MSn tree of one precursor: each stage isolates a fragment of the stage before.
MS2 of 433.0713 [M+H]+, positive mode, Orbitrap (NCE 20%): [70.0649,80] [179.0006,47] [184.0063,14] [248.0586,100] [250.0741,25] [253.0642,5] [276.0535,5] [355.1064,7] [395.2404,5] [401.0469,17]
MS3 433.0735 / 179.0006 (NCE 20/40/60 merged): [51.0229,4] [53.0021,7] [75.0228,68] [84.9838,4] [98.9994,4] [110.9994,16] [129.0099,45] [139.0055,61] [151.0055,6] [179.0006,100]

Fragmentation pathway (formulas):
C19H18ClN4O4S+, minus C11H14N2O3S gives C8H4ClN2O+
- Best-fit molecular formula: C19H17ClN4O4S
- Can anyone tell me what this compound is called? METHYL 3-({2-[3-(3-CHLOROPHENYL)-1,2,4-OXADIAZOL-5-YL]PYRROLIDINE-1-CARBONYL}AMINO)THIOPHENE-2-CARBOXYLATE
- Annotated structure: COC(=O)c1sccc1NC(=O)N1CCCC1c1nc(-c2cccc(Cl)c2)no1
